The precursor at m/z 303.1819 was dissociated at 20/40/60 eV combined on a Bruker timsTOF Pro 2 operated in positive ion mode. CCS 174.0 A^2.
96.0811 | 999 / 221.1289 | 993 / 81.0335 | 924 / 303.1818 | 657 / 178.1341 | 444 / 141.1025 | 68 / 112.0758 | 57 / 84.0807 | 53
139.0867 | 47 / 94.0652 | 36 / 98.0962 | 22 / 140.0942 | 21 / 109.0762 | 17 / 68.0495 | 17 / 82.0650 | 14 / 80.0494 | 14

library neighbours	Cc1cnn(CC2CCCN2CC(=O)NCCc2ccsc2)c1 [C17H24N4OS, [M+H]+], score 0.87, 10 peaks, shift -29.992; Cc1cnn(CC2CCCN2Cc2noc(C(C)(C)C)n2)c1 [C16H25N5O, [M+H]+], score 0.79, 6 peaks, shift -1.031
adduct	[M+H]+
formula	C16H22N4O2
fragments	221.1289 C12H17N2O2+, 96.0811 C6H10N+, 81.0335 C5H5O+
groups	amide, tertiary amine, pyrrolidine, furan, pyrazole
smiles	Cc1cnn(CC2CCCN2CC(=O)NCc2ccco2)c1
name	N-[(furan-2-yl)methyl]-2-{2-[(4-methyl-1H-pyrazol-1-yl)methyl]pyrrolidin-1-yl}acetamide
